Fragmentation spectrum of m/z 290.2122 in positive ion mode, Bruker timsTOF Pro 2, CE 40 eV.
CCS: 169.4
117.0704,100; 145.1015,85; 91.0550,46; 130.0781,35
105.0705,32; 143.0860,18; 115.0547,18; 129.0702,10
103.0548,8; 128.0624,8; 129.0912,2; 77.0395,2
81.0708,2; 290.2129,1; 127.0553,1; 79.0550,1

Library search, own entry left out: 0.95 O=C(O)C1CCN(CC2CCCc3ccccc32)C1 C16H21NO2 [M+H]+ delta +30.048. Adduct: [M+H]+. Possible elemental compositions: C11H27N7S (+0.2 ppm), C15H28FNO3 (-1.4 ppm), C18H27NO2 (+2.6 ppm), C11H24FN7O (+7.9 ppm), C15H31NO2S (-9.1 ppm); 7 CHNOPSFCl formulas within 10 ppm. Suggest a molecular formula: C18H27NO2. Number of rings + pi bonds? 6. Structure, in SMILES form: CC1(c2ccccc2)CC(NCC2(CO)CCOCC2)C1.
